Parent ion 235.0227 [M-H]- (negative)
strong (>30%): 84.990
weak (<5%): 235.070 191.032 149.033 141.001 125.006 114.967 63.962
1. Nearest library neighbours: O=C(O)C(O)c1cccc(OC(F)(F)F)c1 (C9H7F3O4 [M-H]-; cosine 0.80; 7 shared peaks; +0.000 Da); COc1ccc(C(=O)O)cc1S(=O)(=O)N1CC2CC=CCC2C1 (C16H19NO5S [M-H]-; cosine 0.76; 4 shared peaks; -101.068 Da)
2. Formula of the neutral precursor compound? C9H7F3O4
3. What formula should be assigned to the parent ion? C9H6F3O4-
4. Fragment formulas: 191.032 C8H6F3O2-, 84.990 CF3O-
5. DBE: 5
6. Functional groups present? carboxylic acid; methoxy; benzene ring; trifluoromethyl
7. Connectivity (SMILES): COc1cccc(OC(F)(F)F)c1C(=O)O
8. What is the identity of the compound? 2-methoxy-6-(trifluoromethoxy)benzoic acid
9. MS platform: Orbitrap ID-X
10. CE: stepped or merged NCE 15/20/60
